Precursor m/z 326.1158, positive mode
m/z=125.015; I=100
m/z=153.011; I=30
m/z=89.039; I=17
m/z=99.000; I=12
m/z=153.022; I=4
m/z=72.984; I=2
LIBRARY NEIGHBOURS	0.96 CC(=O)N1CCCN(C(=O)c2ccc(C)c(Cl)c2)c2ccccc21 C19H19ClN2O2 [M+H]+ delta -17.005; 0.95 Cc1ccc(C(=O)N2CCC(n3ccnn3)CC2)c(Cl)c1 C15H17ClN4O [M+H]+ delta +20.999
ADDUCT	[M+H]+
FORMULA	C16H20ClNO4
DIAGNOSTIC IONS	125.015 = chlorobenzyl
SMILES	Cc1cc(C(=O)NCC2(CC(=O)O)CCOCC2)ccc1Cl
INSTRUMENT	Bruker timsTOF Pro 2
COLLISION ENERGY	60 eV
CCS	174.3
